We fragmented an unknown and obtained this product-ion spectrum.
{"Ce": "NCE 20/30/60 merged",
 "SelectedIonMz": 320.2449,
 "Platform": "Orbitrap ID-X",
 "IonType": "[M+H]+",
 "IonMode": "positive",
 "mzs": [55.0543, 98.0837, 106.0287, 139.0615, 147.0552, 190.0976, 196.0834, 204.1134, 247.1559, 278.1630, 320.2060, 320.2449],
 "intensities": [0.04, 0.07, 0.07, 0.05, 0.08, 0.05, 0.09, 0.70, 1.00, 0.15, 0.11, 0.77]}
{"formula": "C17H29N5O", "groups": "amide; tertiary amine; pyridine; piperazine", "smiles": "CCN(CC)CCNC(=O)c1ccc(N2CCN(C)CC2)nc1", "name": "N-[2-(diethylamino)ethyl]-6-(4-methyl-1-piperazinyl)nicotinamide"}
